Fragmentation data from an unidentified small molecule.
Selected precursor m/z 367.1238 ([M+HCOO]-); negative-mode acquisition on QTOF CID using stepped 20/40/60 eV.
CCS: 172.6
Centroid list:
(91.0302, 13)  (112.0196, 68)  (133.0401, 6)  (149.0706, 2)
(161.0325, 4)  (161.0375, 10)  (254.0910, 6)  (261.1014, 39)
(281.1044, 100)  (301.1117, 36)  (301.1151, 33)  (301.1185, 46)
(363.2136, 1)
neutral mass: 322.1253
precursor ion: C13H18F3N4O5-
formula: C12H17F3N4O3
groups: amide, lactam, tertiary amine, piperazine, pyrrolidine, trifluoromethyl
smiles: NC(=O)C1CN(CC(=O)N2CCNC(=O)C2)CC1C(F)(F)F
